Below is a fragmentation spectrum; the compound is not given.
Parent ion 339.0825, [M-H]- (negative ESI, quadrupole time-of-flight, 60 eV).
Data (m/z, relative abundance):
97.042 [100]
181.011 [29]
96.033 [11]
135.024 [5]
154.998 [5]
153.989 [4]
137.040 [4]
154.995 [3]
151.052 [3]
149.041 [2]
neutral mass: 340.0893
precursor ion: C15H16FN2O4S-
fragments: 154.998 C7H4FOS-, 96.033 C4H4N2O-
formula: C15H17FN2O4S
rdbe: 8
groups: amide; methoxy; benzene ring; aryl fluoride
smiles: COc1ccc(CS(=O)C(C)C(=O)Nc2cc(C)no2)cc1F
